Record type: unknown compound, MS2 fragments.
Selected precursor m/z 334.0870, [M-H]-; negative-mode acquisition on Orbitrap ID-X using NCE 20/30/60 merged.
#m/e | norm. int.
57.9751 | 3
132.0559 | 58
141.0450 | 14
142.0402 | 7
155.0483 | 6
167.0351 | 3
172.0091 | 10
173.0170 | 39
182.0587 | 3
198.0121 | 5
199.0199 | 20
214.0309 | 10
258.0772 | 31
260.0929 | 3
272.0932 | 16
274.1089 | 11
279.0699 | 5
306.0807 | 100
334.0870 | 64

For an [M-H]- ion, the uncharged species has mass 334.0870 + 1.0073 = 335.0943 Da.
At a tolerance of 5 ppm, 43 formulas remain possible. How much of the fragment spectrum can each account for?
C14H15FN5O2P -1.4 ppm, 89%
C15H15ClFN5O -1.9 ppm, 89%
C8H14F5N7S -2.6 ppm, 80%
C16H13N7S -3.1 ppm, 100%
Record: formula C16H13N7S; mass accuracy -3.1 ppm; RDBE 14; chosen by fragment support.
Fragments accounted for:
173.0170 C9H5N2S-, loss of C7H7N5
172.0091 C9H4N2S-, loss of C7H8N5
Best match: Cc1cccnc1Nc1nc(-c2cccc(-n3cnnn3)c2)cs1 [C16H13N7S]
